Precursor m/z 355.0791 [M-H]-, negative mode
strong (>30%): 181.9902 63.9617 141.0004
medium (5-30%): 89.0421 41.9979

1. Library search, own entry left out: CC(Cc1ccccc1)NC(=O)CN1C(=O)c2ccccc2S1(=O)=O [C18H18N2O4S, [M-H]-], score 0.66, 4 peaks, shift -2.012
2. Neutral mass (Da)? 356.0864
3. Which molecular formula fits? C15H20N2O4S2
4. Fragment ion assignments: 41.9979 CNO-
5. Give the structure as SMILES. CC(C)(C)SCCNC(=O)CN1C(=O)c2ccccc2S1(=O)=O
6. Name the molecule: N-[2-(tert-butylsulfanyl)ethyl]-2-(1,1-dioxido-3-oxo-1,2-benzisothiazol-2(3H)-yl)acetamide
7. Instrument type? Orbitrap ID-X
8. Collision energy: 60% (normalized)
